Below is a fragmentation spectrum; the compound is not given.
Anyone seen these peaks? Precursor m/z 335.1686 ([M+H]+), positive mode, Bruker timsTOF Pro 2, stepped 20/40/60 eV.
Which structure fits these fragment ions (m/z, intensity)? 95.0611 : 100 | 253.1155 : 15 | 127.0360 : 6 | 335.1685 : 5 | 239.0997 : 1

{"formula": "C17H20F2N4O", "smiles": "Cn1nccc1CNC1CCCN(Cc2ccc(F)cc2F)C1=O"}
